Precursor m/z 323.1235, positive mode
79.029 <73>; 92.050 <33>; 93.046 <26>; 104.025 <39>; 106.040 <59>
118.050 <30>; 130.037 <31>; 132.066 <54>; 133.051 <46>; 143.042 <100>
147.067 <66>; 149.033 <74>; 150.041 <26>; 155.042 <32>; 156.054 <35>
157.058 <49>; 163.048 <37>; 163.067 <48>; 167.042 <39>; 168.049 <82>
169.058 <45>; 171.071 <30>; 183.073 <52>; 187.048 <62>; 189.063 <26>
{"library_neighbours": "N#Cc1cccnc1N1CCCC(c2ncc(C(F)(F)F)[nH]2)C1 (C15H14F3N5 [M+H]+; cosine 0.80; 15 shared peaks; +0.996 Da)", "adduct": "[M+H]+", "neutral_mass": "322.1154", "candidate_formulas": "C12H22ClF3O4 (+1.1 ppm), C14H13F3N6 (+2.6 ppm), C7H21F2N6O2PS (+3.1 ppm), C9H22ClF2N4O2P (+7.8 ppm); 61 CHNOPSFCl formulas within 10 ppm", "formula": "C14H13F3N6", "fragments": "187.048 C8H6F3N2+, 149.033 C5H4F3N2+, 147.067 C7H7N4+, 143.042 C6H5F2N2+, 79.029 C4H3N2+", "rdbe": "10", "groups": "nitrile; piperidine; imidazole; trifluoromethyl", "smiles": "N#Cc1nccnc1N1CCCC(c2ncc(C(F)(F)F)[nH]2)C1", "instrument": "Bruker timsTOF Pro 2", "collision_energy": "60 eV", "ccs": "167.3"}
